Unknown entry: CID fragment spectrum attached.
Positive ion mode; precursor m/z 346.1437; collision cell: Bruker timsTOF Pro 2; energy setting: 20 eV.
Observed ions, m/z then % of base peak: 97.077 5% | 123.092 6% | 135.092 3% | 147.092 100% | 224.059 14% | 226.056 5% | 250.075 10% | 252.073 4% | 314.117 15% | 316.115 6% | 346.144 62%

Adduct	[M+H]+
Formula	C17H20ClN5O
Smiles	COC1CC(c2nc(C)c(C)[nH]2)N(c2ncc(Cl)c(C)c2C#N)C1
